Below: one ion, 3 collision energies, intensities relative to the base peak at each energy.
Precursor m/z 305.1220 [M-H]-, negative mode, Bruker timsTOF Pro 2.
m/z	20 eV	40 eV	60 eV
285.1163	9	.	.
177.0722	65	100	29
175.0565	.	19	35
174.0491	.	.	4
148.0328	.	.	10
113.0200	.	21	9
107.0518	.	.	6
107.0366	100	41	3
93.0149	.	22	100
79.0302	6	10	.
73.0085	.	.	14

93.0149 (C6H2F-) becomes the base peak at high energy, while 107.0366 (C4H3N4-) holds that role at low energy.
- Which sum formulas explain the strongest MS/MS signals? 113.0200 C6H3F2-; 107.0366 C4H3N4-; 93.0149 C6H2F-; 73.0085 C6H-
- Empirical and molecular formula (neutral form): C15H16F2N4O
- Structure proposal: O=C(Cn1ccnn1)NC1(c2ccc(F)cc2F)CCCC1
- So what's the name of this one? N-[1-(2,4-difluorophenyl)cyclopentyl]-2-(1H-1,2,3-triazol-1-yl)acetamide
